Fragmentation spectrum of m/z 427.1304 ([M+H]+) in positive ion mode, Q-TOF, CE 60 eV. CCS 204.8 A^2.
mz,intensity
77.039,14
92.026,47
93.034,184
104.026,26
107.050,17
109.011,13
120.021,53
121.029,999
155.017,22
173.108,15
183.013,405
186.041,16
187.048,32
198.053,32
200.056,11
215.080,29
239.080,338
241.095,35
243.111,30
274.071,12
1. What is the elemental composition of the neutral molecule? C20H21F3N2O3S
2. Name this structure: 4-methanesulfonyl-N-[2-(piperidin-1-yl)-5-(trifluoromethyl)phenyl]benzamide
3. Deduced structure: CS(=O)(=O)c1ccc(C(=O)Nc2cc(C(F)(F)F)ccc2N2CCCCC2)cc1
